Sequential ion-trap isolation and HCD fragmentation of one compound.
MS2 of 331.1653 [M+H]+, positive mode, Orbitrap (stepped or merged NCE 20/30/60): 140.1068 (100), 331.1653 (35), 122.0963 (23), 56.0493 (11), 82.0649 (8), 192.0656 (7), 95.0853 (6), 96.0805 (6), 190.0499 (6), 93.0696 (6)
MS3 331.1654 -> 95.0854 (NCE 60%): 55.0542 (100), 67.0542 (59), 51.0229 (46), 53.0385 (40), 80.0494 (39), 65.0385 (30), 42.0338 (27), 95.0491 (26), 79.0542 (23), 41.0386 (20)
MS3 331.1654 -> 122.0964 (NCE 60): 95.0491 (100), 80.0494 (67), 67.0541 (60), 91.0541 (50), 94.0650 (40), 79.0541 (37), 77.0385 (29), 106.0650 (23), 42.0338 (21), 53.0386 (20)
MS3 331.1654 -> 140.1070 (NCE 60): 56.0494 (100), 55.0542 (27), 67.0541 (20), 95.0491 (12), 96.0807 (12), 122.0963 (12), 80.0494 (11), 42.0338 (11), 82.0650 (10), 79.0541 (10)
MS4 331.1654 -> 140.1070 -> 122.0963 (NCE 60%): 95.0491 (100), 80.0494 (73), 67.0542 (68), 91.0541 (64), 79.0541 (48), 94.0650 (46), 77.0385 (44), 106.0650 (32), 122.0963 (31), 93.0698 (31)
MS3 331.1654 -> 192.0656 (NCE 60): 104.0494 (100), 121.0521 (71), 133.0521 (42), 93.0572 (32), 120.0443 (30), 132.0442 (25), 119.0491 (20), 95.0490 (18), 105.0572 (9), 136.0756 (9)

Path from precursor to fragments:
C18H23N2O4+ -(C11H12N2O4)-> C7H11+
C18H23N2O4+ -(C10H11NO4)-> C8H12N+
C18H23N2O4+ -(C10H9NO3)-> C8H14NO+ -(H2O)-> C8H12N+
C18H23N2O4+ -(C8H13NO)-> C10H10NO3+
Proposed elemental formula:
C18H22N2O4
Structure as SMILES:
COC(=O)c1cc2cc(NC(=O)CCC3CCNCC3)ccc2o1
What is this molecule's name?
methyl 5-[3-(piperidin-4-yl)propanamido]-1-benzofuran-2-carboxylate
